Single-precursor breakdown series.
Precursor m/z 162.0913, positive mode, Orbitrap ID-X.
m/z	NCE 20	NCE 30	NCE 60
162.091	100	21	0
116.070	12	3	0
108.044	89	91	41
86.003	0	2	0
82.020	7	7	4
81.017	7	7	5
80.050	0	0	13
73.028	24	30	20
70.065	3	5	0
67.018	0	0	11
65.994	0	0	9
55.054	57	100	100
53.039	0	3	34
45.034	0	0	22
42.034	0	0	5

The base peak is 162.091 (C10H12NO+) when the collision energy is low and 55.054 (C4H7+) when it is high.
adduct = [M+H-H2O]+
fragments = 108.044 C6H6NO+, 80.050 C5H6N+, 55.054 C4H7+, 53.039 C4H5+
formula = C10H13NO2
smiles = Cc1c(C(=O)O)ccn1CC1CC1
